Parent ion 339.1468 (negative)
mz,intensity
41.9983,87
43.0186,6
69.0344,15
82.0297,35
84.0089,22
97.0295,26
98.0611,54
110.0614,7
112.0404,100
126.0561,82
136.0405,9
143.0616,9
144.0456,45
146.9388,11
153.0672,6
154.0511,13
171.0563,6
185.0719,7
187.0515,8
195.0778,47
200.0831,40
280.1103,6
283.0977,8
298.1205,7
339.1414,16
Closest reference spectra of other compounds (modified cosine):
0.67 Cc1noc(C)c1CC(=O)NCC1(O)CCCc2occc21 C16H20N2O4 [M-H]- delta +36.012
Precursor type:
[M-H]-
Candidate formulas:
C10H22ClFN8O2 (+0.7 ppm), C13H23F3N4OS (-1.1 ppm), C9H22FN8O3P (+1.2 ppm), C17H28Cl2F2 (+1.4 ppm), C18H20N4O3 (+1.6 ppm); 23 CHNOPSFCl formulas within 5 ppm
State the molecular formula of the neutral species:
C18H20N4O3
Peak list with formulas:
126.0561 C6H8NO2-; 98.0611 C5H8NO-; 41.9983 CNO-
Structure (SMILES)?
Cc1noc(C)c1CC(=O)NCC(O)c1ccc(-n2cccn2)cc1
Instrument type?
Orbitrap ID-X
Collision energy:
30% (normalized)
